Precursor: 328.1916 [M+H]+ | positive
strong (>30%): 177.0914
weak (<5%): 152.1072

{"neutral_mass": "327.1834", "candidate_formulas": "C15H28F3NOS (-0.1 ppm), C20H25NO3 (+2.7 ppm), C10H23F2N7O3 (+3.9 ppm), C12H30ClN5OS (-5.0 ppm); 27 CHNOPSFCl formulas within 10 ppm", "formula": "C20H25NO3", "smiles": "COCc1ccccc1CNC(C)c1ccc2c(c1)OCCCO2", "instrument": "Bruker timsTOF Pro 2", "collision_energy": "20 eV", "ccs": "181.7"}
